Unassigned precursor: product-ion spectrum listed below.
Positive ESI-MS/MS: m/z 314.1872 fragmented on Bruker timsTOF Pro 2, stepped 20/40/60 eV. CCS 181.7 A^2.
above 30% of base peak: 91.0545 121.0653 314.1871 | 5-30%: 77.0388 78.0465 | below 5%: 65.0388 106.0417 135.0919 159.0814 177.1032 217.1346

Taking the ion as [M+H]+, the neutral mass is 314.1872 - 1.0073 = 313.1799 Da.
Accurate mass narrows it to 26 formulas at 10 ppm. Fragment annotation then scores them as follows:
C11H23N9S +0.7 ppm, 100%
C15H24FN3O3 -0.8 ppm, 100%
C18H23N3O2 +2.9 ppm, 100%
C13H24ClN7 +5.6 ppm, 100%
Spectrum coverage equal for C18H23N3O2 and C11H23N9S. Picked C18H23N3O2, +2.9 ppm, RDBE 9.
Fragment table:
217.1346 C13H17N2O+, loss of C5H7NO
121.0653 C8H9O+, loss of C10H15N3O
91.0545 C7H7+, loss of C11H17N3O2; benzyl/tropylium
78.0465 C6H6+, loss of C12H18N3O2
77.0388 C6H5+, loss of C12H19N3O2; phenyl
Substructure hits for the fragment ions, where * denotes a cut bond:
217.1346 *c1c(C)nn(Cc2cccc(OC)c2)c1C
121.0653 *Cc1cccc(OC)c1
91.0545 *Cc1cccc(*)c1
78.0465 *c1cccc(*)c1
Compound: C1(=O)CCCC(c2c(C)nn(Cc3cccc(OC)c3)c2C)N1; Formula: C18H23N3O2
